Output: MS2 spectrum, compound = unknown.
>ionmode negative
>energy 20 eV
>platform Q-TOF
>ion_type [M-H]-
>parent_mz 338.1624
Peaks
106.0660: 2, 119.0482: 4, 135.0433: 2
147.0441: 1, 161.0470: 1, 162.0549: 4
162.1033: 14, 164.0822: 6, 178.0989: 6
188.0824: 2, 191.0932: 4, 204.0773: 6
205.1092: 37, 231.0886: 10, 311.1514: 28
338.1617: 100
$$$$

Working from [M-H]-: M = 338.1624 + 1.0073 = 339.1697 Da.
Mass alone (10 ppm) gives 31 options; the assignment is C18H21N5O2, error +0.4 ppm, RDBE 11.
Fragment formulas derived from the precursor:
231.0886 C11H11N4O2-, loss of C7H9N
205.1092 C10H13N4O-, loss of C8H7NO
204.0773 C10H10N3O2-, loss of C8H10N2
191.0932 C9H11N4O-, loss of C9H9NO
119.0482 C8H7O-, loss of C10H13N5O
The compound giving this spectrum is 2-({3-methyl-[1,2]oxazolo[5,4-d]pyrimidin-4-yl}(propyl)amino)-N-(2-methylphenyl)acetamide, C18H21N5O2, SMILES CCCN(CC(=O)Nc1ccccc1C)c1ncnc2onc(C)c12.
